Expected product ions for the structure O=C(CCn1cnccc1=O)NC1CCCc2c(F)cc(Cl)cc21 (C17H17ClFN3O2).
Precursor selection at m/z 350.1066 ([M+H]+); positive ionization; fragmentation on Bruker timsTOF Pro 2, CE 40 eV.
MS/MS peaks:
72.0453 70 C3H6NO+
97.0403 130
143.0063 33 C7H5ClF+
147.0605 69 C10H8F+
148.0687 254 C10H9F+
151.0509 87 C7H7N2O2+
183.0376 999 C10H9ClF+
Collision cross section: 173.4
